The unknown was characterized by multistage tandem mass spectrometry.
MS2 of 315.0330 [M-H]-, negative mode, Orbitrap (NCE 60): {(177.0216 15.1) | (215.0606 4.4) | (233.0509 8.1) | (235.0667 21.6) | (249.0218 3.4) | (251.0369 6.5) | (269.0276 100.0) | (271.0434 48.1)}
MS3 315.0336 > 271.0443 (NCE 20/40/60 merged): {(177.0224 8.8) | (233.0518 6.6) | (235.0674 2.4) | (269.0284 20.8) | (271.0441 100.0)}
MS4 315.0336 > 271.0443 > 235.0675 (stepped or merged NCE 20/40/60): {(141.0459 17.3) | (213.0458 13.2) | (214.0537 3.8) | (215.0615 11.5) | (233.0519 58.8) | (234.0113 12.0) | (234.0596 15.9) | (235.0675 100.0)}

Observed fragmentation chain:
C16H9ClFN2O2- -(CO2)-> C15H9ClFN2- -(ClH)-> C15H8FN2-
What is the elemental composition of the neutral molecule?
C16H10ClFN2O2
Output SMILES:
c1ccc2c(Nc3ccc(F)cc3)cc(C(=O)O)nc2c1Cl
